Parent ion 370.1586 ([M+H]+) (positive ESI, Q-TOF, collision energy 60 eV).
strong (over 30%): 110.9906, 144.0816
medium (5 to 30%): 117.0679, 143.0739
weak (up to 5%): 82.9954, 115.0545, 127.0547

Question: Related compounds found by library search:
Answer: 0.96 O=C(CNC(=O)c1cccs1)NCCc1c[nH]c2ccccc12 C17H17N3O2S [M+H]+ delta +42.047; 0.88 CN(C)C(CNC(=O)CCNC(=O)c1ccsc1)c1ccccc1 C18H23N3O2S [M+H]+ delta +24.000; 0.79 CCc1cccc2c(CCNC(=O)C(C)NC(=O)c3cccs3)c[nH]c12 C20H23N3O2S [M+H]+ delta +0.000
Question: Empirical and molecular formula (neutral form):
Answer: C20H23N3O2S
Question: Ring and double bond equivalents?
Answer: 11
Question: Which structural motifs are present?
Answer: amide, benzene ring, indole, thiophene
Question: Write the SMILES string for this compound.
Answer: CC(C)C(NC(=O)c1cccs1)C(=O)NCCc1c[nH]c2ccccc12
